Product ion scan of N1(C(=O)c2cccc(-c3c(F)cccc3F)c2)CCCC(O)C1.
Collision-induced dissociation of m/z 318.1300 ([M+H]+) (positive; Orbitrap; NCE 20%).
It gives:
217.0460 (100) [C13H7F2O+]
318.1301 (48) [C18H18F2NO2+]
84.0806 (27) [C5H10N+]
300.1197 (8) [C18H16F2NO+]
206.0619 (2)
